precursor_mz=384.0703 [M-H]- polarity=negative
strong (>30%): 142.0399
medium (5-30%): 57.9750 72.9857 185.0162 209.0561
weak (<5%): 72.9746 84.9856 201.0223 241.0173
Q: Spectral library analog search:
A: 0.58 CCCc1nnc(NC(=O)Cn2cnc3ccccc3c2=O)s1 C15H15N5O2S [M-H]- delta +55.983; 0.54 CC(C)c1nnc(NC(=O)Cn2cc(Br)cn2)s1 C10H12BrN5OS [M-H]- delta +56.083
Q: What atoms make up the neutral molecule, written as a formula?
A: C16H15N7OS2
Q: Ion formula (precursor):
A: C16H14N7OS2-
Q: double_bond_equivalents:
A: 13
Q: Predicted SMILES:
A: CC(C)c1nnc(NC(=O)CSc2nnc3c(n2)[nH]c2ccccc23)s1
Q: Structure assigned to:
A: N-(5-isopropyl-1,3,4-thiadiazol-2-yl)-2-(5H-[1,2,4]triazino[5,6-b]indol-3-ylsulfanyl)acetamide
Q: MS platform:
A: Orbitrap ID-X
Q: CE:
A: NCE 60
